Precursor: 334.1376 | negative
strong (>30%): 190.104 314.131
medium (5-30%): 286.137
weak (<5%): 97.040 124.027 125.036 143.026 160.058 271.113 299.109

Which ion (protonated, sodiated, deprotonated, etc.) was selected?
[M-H]-
Neutral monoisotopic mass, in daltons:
335.1445
What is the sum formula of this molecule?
C17H19F2N3O2
Fragment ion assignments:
314.131 C17H17FN3O2-, 299.109 C16H14FN3O2-, 286.137 C16H17FN3O-, 190.104 C12H13FN-
Annotated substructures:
amide, benzene ring, pyrazole, aryl fluoride
Enter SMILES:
Cn1nc(C(=O)NCC2(c3c(F)cccc3F)CCCC2)cc1O
MS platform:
Bruker timsTOF Pro 2
Collision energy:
40 eV
CCS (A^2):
182.9
